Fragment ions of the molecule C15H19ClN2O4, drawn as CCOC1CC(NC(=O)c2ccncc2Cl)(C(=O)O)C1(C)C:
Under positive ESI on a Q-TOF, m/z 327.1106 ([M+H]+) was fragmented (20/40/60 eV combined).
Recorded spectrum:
78.0346,0.11
111.9954,0.07
113.0032,0.42
114.0108,0.31
119.0608,0.17
128.0267,0.16
139.9902,0.12
140.9978,0.14
142.0054,0.07
155.0374,0.77
181.0170,0.08
209.0118,0.08
227.0224,0.20
235.0637,0.04
263.0585,0.06
265.1109,0.04
281.1056,0.14
309.1009,0.04
327.1115,1.00
